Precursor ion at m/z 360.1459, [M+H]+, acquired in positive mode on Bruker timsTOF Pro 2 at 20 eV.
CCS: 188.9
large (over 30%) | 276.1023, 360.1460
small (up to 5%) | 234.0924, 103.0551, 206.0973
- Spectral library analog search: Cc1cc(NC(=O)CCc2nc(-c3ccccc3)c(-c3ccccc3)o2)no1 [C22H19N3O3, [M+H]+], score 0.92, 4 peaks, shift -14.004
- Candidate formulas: C20H17N5O2 (+1.1 ppm), C12H27ClFN5S2 (+1.6 ppm), C12H27ClN3O5P (+2.6 ppm), C18H22N3O3P (-3.5 ppm), C10H24ClFN7O2P (-4.3 ppm); 68 CHNOPSFCl formulas within 10 ppm
- Elemental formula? C20H17N5O2
- Key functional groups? amide, benzene ring
- What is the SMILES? O=C(CCc1nc(-c2ccccc2)c(-c2ccccc2)o1)Nc1nnc[nH]1
